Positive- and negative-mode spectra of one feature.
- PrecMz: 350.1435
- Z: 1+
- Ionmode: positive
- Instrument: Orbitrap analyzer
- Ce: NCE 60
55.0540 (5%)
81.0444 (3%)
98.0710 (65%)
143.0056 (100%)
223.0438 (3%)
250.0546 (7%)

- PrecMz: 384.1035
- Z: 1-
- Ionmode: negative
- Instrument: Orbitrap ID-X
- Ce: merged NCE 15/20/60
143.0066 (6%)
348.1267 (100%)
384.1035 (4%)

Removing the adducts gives 349.1362 from 350.1435 as [M+H]+, 349.1341 from 384.1035 as [M+Cl]-.
Question: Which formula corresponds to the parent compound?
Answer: C18H21ClFN3O
Question: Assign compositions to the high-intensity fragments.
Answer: from the [M+Cl]- precursor, 348.1267 C18H20ClFN3O-; 143.0066 C7H5ClF-
Question: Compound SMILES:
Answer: Cc1cc(NC(=O)Cc2ccc(F)c(Cl)c2)n(C2CCCCC2)n1
